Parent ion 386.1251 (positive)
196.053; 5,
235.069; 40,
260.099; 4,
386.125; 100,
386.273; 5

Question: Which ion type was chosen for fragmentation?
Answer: [M+H]+
Question: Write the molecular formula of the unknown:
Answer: C16H18F3N5OS
Question: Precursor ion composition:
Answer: C16H19F3N5OS+
Question: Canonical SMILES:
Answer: c1csc(N2CCN(C(=O)c3nc(C(F)(F)F)n4c3CCCC4)CC2)n1
Question: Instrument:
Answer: Orbitrap ID-X
Question: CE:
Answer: NCE 20
